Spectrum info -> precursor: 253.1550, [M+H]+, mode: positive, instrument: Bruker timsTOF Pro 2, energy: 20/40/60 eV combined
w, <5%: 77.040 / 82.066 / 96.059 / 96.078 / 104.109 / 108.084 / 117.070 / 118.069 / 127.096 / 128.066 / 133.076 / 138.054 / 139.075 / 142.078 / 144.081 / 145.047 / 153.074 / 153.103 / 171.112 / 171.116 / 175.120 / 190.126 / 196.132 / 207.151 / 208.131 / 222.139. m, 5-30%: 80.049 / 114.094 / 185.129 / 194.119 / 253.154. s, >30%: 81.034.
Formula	C13H20N2O3
Fragments	194.119 C11H16NO2+; 185.129 C9H17N2O2+; 171.112 C8H15N2O2+; 81.034 C5H5O+; 80.049 C5H6N+
Rdbe	5
Smiles	CNC(=O)C1(COC)CCCN1Cc1ccco1
